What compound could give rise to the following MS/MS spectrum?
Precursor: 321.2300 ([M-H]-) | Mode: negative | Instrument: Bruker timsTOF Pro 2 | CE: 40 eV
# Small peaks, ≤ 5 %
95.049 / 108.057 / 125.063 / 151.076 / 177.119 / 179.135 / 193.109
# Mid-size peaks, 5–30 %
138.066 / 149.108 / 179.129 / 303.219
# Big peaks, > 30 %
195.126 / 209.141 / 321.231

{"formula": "C17H30N4O2", "smiles": "COCc1n[nH]c(C2CCCCN2CC2(O)CCC(C)CC2)n1"}
